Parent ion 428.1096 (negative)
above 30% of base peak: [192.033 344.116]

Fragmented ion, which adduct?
[M+Cl]-
Deduce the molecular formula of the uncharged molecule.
C23H23NO3S
Predicted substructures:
amide, alcohol, methoxy, benzene ring, thiophene
Putative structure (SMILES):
COc1ccc2c(c1)CCCC2(O)CNC(=O)c1ccc(-c2ccsc2)cc1
Instrument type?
Orbitrap ID-X
CE:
15% (normalized)
